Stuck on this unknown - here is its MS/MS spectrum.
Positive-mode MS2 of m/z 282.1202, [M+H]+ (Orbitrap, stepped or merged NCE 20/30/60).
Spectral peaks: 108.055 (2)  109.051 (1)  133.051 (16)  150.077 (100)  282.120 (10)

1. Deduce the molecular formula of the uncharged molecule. C11H15N5O4
2. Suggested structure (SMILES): Cc1nc(N)c2ncn(C3OC(CO)C(O)C3O)c2n1
3. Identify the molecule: 2-Methyladenosine
